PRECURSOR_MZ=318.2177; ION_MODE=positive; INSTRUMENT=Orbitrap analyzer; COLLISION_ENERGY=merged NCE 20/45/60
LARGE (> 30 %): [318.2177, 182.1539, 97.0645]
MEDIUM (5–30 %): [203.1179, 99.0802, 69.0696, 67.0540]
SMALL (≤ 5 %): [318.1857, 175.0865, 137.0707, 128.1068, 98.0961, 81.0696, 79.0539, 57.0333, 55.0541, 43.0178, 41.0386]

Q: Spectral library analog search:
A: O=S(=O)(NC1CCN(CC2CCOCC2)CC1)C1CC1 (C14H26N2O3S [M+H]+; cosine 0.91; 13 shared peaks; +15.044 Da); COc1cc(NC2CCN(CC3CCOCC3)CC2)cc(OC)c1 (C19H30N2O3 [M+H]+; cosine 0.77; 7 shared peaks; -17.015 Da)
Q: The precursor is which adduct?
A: [M+H]+
Q: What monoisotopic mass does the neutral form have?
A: 317.2103
Q: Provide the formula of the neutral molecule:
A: C18H27N3O2
Q: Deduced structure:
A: O=c1ccc(C2CC2)nn1C1CCN(CC2CCOCC2)CC1
